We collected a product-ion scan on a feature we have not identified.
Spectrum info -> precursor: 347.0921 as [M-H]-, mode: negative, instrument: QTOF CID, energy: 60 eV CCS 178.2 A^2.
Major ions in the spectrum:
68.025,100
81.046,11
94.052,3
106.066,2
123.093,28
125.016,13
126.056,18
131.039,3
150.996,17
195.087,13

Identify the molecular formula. C16H17ClN4O3. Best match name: (3R,4S)-3-[2-(4-chlorophenyl)acetamido]-4-(1H-1,2,3-triazol-1-yl)cyclopentane-1-carboxylic acid. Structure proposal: c1cnnn1C1CC(C(=O)O)CC1NC(=O)Cc1ccc(Cl)cc1.
